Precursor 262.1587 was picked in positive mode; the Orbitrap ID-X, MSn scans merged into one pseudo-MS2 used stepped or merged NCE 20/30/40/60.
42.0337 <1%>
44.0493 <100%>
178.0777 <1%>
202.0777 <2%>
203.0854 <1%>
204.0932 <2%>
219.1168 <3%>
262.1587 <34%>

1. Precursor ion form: [M+H]+
2. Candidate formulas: C11H20F5N (-0.6 ppm), C11H23N3O2S (+1.2 ppm), C19H19N (-1.2 ppm), C6H18F3N7O (-4.1 ppm); 5 CHNOPSFCl formulas within 5 ppm
3. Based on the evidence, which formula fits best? C19H19N
4. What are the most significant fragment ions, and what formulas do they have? 219.1168 C17H15+; 44.0493 C2H6N+
5. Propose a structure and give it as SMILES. CN1CCC2=C(C1)c1ccccc1Cc1ccccc12
6. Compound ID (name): Setiptiline
